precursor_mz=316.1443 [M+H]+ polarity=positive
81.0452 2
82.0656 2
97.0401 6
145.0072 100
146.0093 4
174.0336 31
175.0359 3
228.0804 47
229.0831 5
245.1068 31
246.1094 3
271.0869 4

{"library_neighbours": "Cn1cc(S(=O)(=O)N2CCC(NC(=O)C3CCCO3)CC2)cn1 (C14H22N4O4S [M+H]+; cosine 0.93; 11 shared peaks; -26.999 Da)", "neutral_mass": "315.1365", "formula": "C12H21N5O3S", "smiles": "CCNC(=O)NC1CCN(S(=O)(=O)c2cnn(C)c2)CC1", "instrument": "Bruker timsTOF Pro 2", "collision_energy": "stepped 20/40/60 eV", "ccs": "170.7"}
